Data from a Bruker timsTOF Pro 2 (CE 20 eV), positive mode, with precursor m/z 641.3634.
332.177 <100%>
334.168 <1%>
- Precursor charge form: [2M+Na]+
- What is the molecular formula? C16H27N3OS
- Assign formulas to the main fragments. 332.177 C16H27N3NaOS+
